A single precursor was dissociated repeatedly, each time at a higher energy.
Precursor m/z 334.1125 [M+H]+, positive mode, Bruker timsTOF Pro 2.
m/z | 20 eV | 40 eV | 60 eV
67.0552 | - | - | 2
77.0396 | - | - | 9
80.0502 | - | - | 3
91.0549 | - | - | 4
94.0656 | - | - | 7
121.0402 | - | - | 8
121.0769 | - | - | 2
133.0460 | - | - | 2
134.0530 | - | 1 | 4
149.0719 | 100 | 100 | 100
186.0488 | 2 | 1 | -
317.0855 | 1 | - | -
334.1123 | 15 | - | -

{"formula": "C17H17ClFN3O", "smiles": "O=C(NC1CC1c1c(F)cccc1Cl)c1[nH]nc2c1CCCC2"}
